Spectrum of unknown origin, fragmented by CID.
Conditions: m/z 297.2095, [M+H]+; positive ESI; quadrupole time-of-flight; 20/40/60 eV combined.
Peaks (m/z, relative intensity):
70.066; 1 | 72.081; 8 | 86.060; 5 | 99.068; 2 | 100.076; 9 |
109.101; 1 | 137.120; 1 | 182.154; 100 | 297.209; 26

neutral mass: 296.2012
formula: C15H25FN4O
rdbe: 5
smiles: FCCn1ncnc1CN1CCOC(C2CCCCC2)C1
